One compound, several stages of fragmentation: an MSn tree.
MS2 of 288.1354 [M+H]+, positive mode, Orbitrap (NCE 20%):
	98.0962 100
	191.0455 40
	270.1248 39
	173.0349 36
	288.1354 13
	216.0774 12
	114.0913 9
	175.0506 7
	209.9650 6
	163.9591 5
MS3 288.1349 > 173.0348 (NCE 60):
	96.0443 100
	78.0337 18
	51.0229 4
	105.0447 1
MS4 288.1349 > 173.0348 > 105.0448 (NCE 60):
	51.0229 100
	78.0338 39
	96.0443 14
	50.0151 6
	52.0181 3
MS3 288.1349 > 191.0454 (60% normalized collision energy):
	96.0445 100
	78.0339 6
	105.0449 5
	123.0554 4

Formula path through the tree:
C15H18N3O3+ -(C6H13NO)-> C9H5N2O2+
Formula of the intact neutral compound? C15H17N3O3. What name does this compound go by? N-cyclobutyl-N-(2-hydroxyethyl)-4-oxo-4H-pyrido[1,2-a]pyrimidine-3-carboxamide. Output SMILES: O=C(c1cnc2ccccn2c1=O)N(CCO)C1CCC1.
